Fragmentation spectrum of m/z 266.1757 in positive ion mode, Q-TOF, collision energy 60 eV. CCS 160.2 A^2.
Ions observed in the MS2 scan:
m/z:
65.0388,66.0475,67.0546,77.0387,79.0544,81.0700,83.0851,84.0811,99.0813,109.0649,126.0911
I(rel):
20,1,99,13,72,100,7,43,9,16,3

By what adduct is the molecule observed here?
[M+H]+
Theoretical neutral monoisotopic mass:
265.1678
Deduce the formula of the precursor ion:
C15H24NO3+
Fragment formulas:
109.0649 C7H9O+, 99.0813 C6H11O+, 84.0811 C5H10N+, 81.0700 C6H9+, 79.0544 C6H7+, 77.0387 C6H5+, 67.0546 C5H7+, 65.0388 C5H5+
Formula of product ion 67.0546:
C5H7+
Precursor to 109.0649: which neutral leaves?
C8H15NO2
Neutral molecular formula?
C15H23NO3
Rings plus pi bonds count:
5
Functional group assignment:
ester; amide; methoxy
Molecule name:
methyl 2-{1-[2-(cyclopent-2-en-1-yl)acetamido]cyclopentyl}acetate
Report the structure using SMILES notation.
COC(=O)CC1(NC(=O)CC2C=CCC2)CCCC1
